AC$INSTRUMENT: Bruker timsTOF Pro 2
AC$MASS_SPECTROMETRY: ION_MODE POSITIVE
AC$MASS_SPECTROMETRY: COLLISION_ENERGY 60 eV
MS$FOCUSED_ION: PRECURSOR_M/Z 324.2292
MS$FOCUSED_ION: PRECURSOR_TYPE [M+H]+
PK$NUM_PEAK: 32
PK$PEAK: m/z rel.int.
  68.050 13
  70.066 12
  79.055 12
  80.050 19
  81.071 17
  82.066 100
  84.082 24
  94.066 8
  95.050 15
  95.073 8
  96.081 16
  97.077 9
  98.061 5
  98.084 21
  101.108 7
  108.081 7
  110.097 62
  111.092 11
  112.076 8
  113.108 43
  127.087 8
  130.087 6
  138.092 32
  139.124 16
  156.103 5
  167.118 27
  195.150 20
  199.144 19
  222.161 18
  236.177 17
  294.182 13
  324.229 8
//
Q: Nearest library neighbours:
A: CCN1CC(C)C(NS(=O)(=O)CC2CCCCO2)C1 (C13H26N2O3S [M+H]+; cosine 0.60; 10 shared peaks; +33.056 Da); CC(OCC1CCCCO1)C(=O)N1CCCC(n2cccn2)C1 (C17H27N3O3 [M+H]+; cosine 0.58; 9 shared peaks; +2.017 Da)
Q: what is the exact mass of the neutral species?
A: 323.2209
Q: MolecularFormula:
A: C17H29N3O3
Q: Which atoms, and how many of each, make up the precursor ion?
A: C17H30N3O3+
Q: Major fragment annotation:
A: 195.150 C11H19N2O+; 167.118 C9H15N2O+; 138.092 C8H12NO+; 113.108 C6H13N2+; 110.097 C7H12N+; 98.084 C5H10N2+; 84.082 C5H10N+; 82.066 C5H8N+
Q: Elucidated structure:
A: COC(C)C(=O)N1CCN(C(=O)C2CN3CCC2CC3)CC1C
Q: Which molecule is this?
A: (2R)-1-[(2S)-4-{1-azabicyclo[2.2.2]octane-3-carbonyl}-2-methylpiperazin-1-yl]-2-methoxypropan-1-one
